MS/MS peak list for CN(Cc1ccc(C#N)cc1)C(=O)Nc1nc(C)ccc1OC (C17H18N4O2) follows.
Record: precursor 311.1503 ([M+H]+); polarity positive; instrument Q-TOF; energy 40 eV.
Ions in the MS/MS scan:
(89.0391 6)(C7H5+)  (92.0498 42)(C6H6N+)  (116.0501 100)(C8H6N+)  (122.0605 7)(C7H8NO+)  (123.0578 2)(C6H7N2O+)  (137.0719 5)(C7H9N2O+)  (138.0790 3)(C7H10N2O+)  (147.0919 3)(C9H11N2+)  (150.0430 16)(C7H6N2O2+)  (165.0667 83)(C8H9N2O2+)
